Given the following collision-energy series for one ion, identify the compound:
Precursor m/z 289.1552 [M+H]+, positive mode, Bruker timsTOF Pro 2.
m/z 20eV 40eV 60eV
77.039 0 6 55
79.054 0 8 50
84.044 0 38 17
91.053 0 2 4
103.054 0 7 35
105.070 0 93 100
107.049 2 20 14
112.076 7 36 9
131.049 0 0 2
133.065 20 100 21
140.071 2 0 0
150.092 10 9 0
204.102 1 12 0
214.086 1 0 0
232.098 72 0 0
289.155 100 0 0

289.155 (C16H21N2O3+) dominates at low energy and 105.070 (C8H9+) at high energy.
Annotate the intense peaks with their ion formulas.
232.098 C13H14NO3+, 204.102 C12H14NO2+, 150.092 C9H12NO+, 133.065 C9H9O+, 112.076 C6H10NO+, 107.049 C7H7O+, 105.070 C8H9+, 103.054 C8H7+
What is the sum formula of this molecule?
C16H20N2O3
Candidate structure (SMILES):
CCN1CC(C(=O)NC2COc3ccccc3C2)CC1=O
